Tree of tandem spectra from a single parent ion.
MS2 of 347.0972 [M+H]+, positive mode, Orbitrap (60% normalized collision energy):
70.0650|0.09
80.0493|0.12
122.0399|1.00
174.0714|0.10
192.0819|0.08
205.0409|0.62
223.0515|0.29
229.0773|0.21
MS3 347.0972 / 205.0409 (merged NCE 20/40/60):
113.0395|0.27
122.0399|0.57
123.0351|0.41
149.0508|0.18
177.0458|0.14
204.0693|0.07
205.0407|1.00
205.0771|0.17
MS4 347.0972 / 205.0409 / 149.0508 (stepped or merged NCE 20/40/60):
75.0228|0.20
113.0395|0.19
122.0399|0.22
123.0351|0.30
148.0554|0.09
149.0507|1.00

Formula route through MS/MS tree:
C16H16FN4O2S+, minus C6H10N2S gives C10H6FN2O2+, minus C2O2 gives C8H6FN2+
FORMULA: C16H15FN4O2S
SMILES: CCCOc1cn(-c2ccc(F)cc2)nc1C(=O)Nc1nccs1
